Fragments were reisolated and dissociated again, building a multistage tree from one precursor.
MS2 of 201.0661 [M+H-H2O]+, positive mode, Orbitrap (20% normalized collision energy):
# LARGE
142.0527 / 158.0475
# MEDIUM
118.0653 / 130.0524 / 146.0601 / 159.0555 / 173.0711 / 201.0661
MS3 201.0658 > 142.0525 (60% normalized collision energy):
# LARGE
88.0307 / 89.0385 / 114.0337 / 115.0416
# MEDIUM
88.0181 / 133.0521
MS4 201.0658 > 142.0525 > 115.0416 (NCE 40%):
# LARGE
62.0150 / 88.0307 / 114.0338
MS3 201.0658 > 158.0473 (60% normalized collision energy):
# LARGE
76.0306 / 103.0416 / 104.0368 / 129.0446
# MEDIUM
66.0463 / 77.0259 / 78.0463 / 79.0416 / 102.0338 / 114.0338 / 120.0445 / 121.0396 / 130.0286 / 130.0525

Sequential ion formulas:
C11H9N2O2+ -(C2H3O2)-> C9H6N2+ -(CHN)-> C8H5N+
C11H9N2O2+ -(C2H3O)-> C9H6N2O+
{"formula": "C11H10N2O3", "name": "1-(4-methoxyphenyl)-1H-pyrazole-3-carboxylic acid", "smiles": "COc1ccc(-n2ccc(C(=O)O)n2)cc1"}
